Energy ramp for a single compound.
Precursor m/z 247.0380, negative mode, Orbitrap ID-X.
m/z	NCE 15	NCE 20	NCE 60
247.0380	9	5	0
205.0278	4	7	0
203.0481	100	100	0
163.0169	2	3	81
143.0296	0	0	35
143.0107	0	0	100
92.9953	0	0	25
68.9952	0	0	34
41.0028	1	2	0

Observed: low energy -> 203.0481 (C10H7F4-) base peak; high energy -> 143.0107 (C7H2F3-) base peak.
Adduct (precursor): [M-H]-
Composition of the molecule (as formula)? C11H8F4O2
Canonical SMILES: O=C(O)C1(c2cc(F)cc(C(F)(F)F)c2)CC1
